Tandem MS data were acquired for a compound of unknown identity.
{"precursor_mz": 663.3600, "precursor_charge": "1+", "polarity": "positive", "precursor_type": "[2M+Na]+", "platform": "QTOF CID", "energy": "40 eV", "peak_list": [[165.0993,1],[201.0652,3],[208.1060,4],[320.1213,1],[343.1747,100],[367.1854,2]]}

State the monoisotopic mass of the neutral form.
320.1848
Formula, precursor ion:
C32H48N8NaO6+
Which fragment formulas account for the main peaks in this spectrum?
343.1747 C16H24N4NaO3+; 208.1060 C8H15N3NaO2+
Give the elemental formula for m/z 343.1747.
C16H24N4NaO3+
From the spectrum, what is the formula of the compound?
C16H24N4O3
What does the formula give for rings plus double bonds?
7
Which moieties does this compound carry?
amide, urea, pyridine, piperidine
Report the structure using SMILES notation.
CC(=O)NC1CCCN(C(=O)NCc2c(C)cc(C)[nH]c2=O)C1
